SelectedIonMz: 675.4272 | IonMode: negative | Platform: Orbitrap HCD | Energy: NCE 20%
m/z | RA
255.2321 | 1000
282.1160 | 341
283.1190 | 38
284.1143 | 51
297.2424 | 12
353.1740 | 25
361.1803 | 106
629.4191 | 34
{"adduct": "[M+HCOO]-", "neutral_mass": "630.4296", "formula": "C38H59FO6"}
